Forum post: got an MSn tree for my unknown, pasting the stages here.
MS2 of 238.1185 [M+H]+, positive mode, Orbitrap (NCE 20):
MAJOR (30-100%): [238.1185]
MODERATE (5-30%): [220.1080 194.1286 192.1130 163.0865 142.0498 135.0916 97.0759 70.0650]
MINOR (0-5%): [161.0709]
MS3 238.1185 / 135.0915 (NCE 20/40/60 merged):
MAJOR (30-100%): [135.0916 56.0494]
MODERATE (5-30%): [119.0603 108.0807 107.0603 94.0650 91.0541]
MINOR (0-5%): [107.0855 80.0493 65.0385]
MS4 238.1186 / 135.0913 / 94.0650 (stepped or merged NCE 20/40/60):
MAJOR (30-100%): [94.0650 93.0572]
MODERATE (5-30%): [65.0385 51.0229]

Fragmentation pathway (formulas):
C11H16N3O3+, minus C3H5NO3 gives C8H11N2+, minus C2H3N gives C6H8N+
Question: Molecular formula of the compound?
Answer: C11H15N3O3
Question: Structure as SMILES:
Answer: Cc1c(C2C(C(=O)O)CC(=O)N2C)cnn1C
